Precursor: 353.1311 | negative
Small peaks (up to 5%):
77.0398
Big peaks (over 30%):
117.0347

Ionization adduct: [M+HCOO]-. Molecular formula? C16H18F2N2O2. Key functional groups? amide, tertiary amine, benzene ring, pyrrolidine, furan. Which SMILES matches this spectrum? c1oc2ccccc2c1C(=O)NCC1CCCN1CC(F)F. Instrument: Bruker timsTOF Pro 2. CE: 60 eV. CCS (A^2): 181.2.
